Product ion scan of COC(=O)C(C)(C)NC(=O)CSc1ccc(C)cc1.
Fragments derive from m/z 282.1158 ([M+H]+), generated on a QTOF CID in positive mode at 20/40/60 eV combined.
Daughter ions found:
strong (>30%): 118.0866 137.0421
medium (5-30%): 91.0544 93.0701 222.0950
weak (<5%): 73.0649 77.0388 101.0599 139.0377 250.0893
